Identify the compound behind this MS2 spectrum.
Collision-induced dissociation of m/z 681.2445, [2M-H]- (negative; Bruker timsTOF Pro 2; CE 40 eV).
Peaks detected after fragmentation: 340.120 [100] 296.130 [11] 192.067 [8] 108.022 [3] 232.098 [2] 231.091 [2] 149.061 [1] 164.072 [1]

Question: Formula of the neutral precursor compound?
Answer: C19H19NO5
Question: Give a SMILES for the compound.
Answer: CC1Oc2ccccc2OC1C(=O)NCCc1cccc(C(=O)O)c1
